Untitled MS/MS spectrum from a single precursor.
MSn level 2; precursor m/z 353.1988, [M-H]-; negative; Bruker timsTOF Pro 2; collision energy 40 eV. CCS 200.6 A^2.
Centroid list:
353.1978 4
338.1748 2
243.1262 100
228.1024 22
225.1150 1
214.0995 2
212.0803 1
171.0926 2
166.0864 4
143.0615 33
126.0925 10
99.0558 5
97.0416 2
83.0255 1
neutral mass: 354.2056
precursor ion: C20H25N4O2-
fragments: 243.1262 C13H15N4O-; 228.1024 C14H14NO2-; 143.0615 C9H7N2-
formula: C20H26N4O2
rdbe: 10
groups: amide; benzene ring; imidazole
smiles: CC(NC(=O)CNC(=O)C1CCCCC1)c1ccc(-n2ccnc2)cc1
name: 2-(cyclohexylformamido)-N-{1-[4-(1H-imidazol-1-yl)phenyl]ethyl}acetamide
